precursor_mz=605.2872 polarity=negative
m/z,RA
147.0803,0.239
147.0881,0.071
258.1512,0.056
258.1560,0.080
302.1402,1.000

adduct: [2M-H]-
formula: C17H21NO4
groups: carboxylic acid; amide; benzene ring; piperidine
smiles: CC1(C)COc2c(C(=O)N3CCC(C(=O)O)CC3)cccc21
name: 1-(3,3-dimethyl-2,3-dihydro-1-benzofuran-7-carbonyl)piperidine-4-carboxylic acid
instrument: Bruker timsTOF Pro 2
collision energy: 60 eV
ccs: 243.7
